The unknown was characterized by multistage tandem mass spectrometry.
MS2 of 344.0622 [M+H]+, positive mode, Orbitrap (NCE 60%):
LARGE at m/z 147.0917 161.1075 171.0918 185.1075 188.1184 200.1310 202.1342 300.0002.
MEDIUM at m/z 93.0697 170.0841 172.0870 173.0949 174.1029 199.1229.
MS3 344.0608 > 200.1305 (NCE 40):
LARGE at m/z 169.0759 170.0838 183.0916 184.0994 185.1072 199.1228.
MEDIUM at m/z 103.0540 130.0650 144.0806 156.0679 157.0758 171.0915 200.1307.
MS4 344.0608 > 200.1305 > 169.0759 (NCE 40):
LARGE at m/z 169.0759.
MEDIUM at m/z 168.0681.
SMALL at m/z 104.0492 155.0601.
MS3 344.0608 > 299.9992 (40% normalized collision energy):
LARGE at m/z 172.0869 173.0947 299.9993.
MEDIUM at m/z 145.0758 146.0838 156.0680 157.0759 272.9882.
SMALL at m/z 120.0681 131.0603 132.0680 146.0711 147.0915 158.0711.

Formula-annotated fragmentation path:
C13H19IN3+ -(H3IN)-> C13H16N2+ -(C2H7)-> C11H9N2+
C13H19IN3+ -(C3H8)-> C10H11IN3+
Formula: C13H18IN3
Smiles: CCC(CC)c1cc(C)nc2c(I)c(C)nn12
